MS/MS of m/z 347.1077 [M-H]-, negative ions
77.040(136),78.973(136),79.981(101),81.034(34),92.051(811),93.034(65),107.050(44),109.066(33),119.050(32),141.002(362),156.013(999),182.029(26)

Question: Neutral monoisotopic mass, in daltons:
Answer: 348.1144
Question: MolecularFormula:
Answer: C17H20N2O4S
Question: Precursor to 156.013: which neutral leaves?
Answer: C11H13NO2
Question: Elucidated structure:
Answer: c1cc2c(o1)CCCC2NC(=O)C(C)NS(=O)(=O)c1ccccc1
Question: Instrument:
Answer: Bruker timsTOF Pro 2
Question: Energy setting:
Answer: 60 eV
Question: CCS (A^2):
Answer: 181.7
